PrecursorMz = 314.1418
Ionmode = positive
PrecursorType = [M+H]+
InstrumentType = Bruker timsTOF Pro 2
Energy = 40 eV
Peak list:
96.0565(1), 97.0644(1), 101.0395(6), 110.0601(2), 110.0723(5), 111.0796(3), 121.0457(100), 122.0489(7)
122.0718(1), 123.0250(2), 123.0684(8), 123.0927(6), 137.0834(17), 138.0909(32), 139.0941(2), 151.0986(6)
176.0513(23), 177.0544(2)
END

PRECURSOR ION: C16H17FN5O+
FORMULA: C16H16FN5O
GROUPS: tertiary amine, benzene ring, aryl fluoride
SMILES: Cc1nnc2n1CCN(Cc1ncc(-c3ccc(F)cc3)o1)C2
